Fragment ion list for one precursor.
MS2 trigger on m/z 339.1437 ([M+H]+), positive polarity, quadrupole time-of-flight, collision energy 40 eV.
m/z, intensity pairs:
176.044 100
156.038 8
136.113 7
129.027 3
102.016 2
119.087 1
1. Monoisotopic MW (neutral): 338.1354
2. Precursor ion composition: C16H18F3N4O+
3. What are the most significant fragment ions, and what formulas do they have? 176.044 C6H5F3N3+
4. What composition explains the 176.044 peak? C6H5F3N3+
5. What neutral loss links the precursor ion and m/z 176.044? C10H13NO
6. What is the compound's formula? C16H17F3N4O
7. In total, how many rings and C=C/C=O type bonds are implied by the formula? 9
8. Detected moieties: amide; benzene ring; pyrimidine; trifluoromethyl
9. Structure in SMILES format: Cc1cc(C)c(NC(=O)CNc2nccc(C(F)(F)F)n2)c(C)c1
